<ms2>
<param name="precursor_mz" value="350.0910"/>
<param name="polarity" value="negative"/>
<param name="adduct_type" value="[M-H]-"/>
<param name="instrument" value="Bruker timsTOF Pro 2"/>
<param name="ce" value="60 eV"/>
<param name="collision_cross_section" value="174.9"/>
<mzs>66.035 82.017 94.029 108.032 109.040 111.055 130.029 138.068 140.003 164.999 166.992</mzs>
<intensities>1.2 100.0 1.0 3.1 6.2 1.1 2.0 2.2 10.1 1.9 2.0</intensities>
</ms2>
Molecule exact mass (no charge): 351.0986
Give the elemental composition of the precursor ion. C16H17ClN3O4-
Which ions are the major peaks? 109.040 C5H5N2O-
Label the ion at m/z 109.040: C5H5N2O-
Q: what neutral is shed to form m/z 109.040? C11H12ClNO3
Assigned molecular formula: C16H18ClN3O4
RDBE: 9
Groups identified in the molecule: amide; methoxy; benzene ring; pyrazole; aryl chloride
SMILES: COc1cccc(Cl)c1CC(=O)NC1COCC1Oc1cn[nH]c1
